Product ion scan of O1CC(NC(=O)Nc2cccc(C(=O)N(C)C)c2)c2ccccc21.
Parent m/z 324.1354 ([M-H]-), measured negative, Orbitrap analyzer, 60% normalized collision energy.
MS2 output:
Strong, > 30 %:
163.087 [C9H11N2O-] 41.998 [CNO-]
Medium, 5–30 %:
135.092 [C8H11N2-] 93.034 [C6H5O-] 92.050 [C6H6N-]
Weak, ≤ 5 %:
188.083 [C10H10N3O-] 161.072 [C9H9N2O-] 148.064 [C8H8N2O-] 134.060 [C8H8NO-] 133.076 [C8H9N2-] 120.045 [C7H6NO-] 117.034 [C8H5O-] 107.050 [C7H7O-] 105.058 [C7H7N-] 91.043 [C6H5N-]
